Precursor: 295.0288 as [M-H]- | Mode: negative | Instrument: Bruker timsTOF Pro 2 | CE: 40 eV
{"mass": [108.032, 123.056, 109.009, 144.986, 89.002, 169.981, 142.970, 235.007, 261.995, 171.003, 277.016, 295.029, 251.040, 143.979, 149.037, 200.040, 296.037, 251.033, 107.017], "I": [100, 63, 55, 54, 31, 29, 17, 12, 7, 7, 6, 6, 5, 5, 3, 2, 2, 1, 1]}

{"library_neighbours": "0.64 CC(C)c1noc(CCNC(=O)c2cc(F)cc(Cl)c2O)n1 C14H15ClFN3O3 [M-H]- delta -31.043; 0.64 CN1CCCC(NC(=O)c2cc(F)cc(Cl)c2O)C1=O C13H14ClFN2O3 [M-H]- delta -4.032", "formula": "C13H10ClFN2O3", "smiles": "Cn1cccc(NC(=O)c2cc(F)cc(Cl)c2O)c1=O"}
